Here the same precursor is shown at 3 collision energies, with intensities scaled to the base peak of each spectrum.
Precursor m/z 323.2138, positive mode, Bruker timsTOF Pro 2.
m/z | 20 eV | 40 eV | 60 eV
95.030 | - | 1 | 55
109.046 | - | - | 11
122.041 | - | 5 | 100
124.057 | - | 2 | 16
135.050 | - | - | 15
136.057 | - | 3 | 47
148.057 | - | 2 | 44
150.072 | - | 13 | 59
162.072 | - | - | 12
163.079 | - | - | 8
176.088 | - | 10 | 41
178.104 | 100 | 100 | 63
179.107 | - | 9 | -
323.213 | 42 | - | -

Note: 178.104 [C11H13FN+] is the top peak at low CE, replaced by 122.041 [C7H5FN+] once the energy is high.
1. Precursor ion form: [M+H]+
2. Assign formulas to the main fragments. 178.104 C11H13FN+; 176.088 C11H11FN+; 162.072 C10H9FN+; 150.072 C9H9FN+; 148.057 C9H7FN+; 136.057 C8H7FN+; 135.050 C8H6FN+; 124.057 C7H7FN+
3. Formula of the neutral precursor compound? C18H27FN2O2
4. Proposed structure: OC(CNC1CCCN(c2cccc(F)c2)C1)CC1(O)CCC1
